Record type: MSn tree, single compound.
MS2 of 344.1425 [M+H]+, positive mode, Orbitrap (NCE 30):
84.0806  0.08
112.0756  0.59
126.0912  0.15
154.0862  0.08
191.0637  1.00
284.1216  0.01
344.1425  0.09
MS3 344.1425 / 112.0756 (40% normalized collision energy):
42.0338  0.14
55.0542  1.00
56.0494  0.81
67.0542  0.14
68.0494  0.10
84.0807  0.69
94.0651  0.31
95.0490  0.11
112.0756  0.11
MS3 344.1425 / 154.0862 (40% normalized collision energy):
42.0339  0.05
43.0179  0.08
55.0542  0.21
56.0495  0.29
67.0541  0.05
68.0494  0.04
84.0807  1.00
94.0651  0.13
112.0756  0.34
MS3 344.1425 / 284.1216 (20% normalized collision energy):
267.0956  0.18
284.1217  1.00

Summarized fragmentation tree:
C18H22N3O2S+, minus C12H12N2OS gives C6H10NO+
C18H22N3O2S+, minus C10H10N2S gives C8H12NO2+
C18H22N3O2S+, minus C2H4O2 gives C16H18N3S+
Formula: C18H21N3O2S
Smiles: CC(=O)N1CCC(C(=O)Nc2nc(-c3ccccc3C)cs2)CC1
